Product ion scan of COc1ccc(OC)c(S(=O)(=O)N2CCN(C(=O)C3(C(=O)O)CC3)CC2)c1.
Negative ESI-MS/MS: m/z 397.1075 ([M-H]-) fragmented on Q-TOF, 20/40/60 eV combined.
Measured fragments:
353.117 100 C16H21N2O5S-
110.061 53 C6H8NO-
397.108 13 C17H21N2O7S-
83.049 6 C5H7O-
212.039 6 C9H10NO3S-
242.049 6 C10H12NO4S-
323.106 5 C15H19N2O4S-
201.021 4 C8H9O4S-
153.105 3 C8H13N2O-
CCS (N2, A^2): 209.2
